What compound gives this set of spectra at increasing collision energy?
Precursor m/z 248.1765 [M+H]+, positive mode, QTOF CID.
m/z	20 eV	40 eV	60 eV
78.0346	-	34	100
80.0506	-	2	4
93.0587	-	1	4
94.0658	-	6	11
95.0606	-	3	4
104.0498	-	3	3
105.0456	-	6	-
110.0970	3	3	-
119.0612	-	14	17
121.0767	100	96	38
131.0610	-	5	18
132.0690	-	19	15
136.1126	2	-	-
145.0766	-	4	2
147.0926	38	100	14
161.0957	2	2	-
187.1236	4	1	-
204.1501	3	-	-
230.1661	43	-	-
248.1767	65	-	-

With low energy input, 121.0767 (C7H9N2+) is the prominent product ion; with high energy input, 78.0346 (C5H4N+) is.
FRAGMENTS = 230.1661 C14H20N3+, 147.0926 C9H11N2+, 132.0690 C8H8N2+, 131.0610 C8H7N2+, 121.0767 C7H9N2+, 119.0612 C7H7N2+, 94.0658 C6H8N+, 78.0346 C5H4N+
FORMULA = C14H21N3O
SMILES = C1CN(c2ccccn2)CCN1CC(O)C1CC1
